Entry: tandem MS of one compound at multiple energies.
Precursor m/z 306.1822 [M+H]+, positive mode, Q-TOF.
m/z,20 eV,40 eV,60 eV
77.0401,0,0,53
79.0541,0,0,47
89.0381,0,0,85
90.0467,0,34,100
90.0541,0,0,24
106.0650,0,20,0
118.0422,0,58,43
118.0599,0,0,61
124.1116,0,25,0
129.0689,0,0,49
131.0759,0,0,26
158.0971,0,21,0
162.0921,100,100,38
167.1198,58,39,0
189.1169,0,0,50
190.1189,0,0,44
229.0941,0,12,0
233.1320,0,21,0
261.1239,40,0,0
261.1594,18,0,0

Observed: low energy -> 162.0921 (C10H12NO+) base peak; high energy -> 90.0467 (C7H6+) base peak.
- Peak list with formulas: 261.1594 C15H21N2O2+, 261.1239 C14H17N2O3+, 189.1169 C12H15NO+, 162.0921 C10H12NO+, 158.0971 C11H12N+, 106.0650 C7H8N+, 90.0467 C7H6+, 89.0381 C7H5+
- Neutral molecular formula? C16H23N3O3
- Which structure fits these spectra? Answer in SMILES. COC1CC(C(N)=O)N(C(=O)c2ccc(CN(C)C)cc2)C1
